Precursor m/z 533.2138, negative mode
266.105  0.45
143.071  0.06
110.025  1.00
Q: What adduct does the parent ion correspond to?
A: [2M-H]-
Q: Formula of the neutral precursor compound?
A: C13H17NO5
Q: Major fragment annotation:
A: 266.105 C13H16NO5-, 143.071 C7H11O3-, 110.025 C5H4NO2-
Q: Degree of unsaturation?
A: 6
Q: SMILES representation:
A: C(=O)(O)C(CNC(=O)c1ccoc1)C1CCOCC1
Q: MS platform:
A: Bruker timsTOF Pro 2
Q: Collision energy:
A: 60 eV
Q: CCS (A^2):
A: 223.2
